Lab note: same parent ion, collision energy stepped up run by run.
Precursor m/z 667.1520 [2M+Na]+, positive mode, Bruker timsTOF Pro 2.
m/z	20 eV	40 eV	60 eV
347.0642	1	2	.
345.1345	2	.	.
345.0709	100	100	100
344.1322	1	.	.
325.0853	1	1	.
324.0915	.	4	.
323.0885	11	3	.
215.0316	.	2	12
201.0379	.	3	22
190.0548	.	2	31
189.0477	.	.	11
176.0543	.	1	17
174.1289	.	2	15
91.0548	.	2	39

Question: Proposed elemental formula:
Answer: C15H18N2O2S2
Question: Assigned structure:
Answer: O=S(=O)(Cc1ccccc1)N1CCCCC1c1nccs1
